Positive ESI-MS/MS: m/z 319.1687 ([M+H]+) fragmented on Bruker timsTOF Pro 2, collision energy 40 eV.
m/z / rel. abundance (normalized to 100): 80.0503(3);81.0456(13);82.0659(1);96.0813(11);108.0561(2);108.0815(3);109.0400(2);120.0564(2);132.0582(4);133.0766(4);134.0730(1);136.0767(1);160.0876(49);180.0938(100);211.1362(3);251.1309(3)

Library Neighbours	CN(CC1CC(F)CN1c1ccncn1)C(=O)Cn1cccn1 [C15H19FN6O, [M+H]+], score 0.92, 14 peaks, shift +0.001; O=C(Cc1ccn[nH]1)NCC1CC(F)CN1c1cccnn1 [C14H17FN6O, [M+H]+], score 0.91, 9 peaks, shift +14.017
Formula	C15H19FN6O
Groups	amide; pyrrolidine; pyrazole
Name	N-{[(2S,4S)-4-fluoro-1-(pyridazin-3-yl)pyrrolidin-2-yl]methyl}-N-methyl-2-(1H-pyrazol-1-yl)acetamide
Smiles	c1ccc(N2CC(F)CC2CN(C)C(=O)Cn2cccn2)nn1
